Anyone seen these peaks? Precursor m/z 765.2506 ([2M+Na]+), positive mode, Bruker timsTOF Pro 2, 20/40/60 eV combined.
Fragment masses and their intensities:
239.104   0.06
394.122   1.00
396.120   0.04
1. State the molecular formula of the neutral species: C19H21N3O3S
2. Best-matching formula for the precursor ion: C38H42N6NaO6S2+
